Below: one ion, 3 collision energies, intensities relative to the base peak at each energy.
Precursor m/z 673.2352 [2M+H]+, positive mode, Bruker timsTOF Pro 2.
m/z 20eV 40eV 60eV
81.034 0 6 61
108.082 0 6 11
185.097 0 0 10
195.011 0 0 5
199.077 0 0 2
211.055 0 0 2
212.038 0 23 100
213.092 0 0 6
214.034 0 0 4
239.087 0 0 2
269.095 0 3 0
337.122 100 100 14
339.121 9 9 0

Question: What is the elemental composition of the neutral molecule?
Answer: C16H20N2O4S
Question: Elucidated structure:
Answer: CCN(Cc1ccoc1)C(=O)c1cc(C)c(C)c(S(N)(=O)=O)c1
Question: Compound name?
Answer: N-ethyl-N-[(furan-3-yl)methyl]-3,4-dimethyl-5-sulfamoylbenzamide
